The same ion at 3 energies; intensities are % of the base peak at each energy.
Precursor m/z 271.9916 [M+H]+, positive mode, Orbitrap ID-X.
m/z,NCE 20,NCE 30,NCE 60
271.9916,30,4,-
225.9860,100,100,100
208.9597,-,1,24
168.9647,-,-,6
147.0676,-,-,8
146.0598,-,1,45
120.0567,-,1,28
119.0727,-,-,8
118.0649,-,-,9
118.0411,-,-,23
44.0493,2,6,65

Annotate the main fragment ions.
225.9860 C9H9BrNO+, 208.9597 C9H6BrO+, 146.0598 C9H8NO+, 120.0567 C8H8O+, 118.0411 C8H6O+, 44.0493 C2H6N+
Composition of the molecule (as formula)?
C10H10BrNO3
SMILES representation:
C1CNC(C(=O)O)c2cc(Br)ccc2O1
